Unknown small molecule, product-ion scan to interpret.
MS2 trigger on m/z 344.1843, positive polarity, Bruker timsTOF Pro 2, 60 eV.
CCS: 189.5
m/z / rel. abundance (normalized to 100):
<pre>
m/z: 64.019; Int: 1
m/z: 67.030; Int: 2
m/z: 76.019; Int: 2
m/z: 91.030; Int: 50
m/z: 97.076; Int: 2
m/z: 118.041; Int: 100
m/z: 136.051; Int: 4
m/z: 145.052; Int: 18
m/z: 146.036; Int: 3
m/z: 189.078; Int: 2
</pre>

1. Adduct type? [M+H]+
2. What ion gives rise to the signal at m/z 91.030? C5H3N2+
3. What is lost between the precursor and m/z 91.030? C11H19N5O2
4. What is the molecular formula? C16H21N7O2
5. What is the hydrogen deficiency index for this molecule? 10
6. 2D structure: O=C(c1ccc(-n2cnnn2)cn1)N1CCN(CC2CCOC2)CC1
